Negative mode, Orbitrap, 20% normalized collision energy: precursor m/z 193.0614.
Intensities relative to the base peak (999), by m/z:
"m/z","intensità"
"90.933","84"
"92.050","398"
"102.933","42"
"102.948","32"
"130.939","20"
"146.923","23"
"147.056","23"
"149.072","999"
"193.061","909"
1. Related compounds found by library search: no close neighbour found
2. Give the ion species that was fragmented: [M-H]-
3. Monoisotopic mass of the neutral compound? 194.0691
4. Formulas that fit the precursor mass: C7H12F2N2S (-1.3 ppm), C9H10N2O3 (-2.4 ppm)
5. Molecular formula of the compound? C9H10N2O3
6. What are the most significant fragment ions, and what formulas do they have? 149.072 C8H9N2O-; 92.050 C6H6N-
7. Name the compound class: Benzene and substituted derivatives / Benzoic acids and derivatives
8. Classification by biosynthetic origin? Amino acids and Peptides; Small peptides
9. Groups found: carboxylic acid; amide; aniline nitrogen; benzene ring
10. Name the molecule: 4-Aminohippuric acid
11. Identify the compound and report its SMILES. c1cc(C(=O)NCC(=O)O)ccc1N
12. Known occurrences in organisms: Daphnia magna
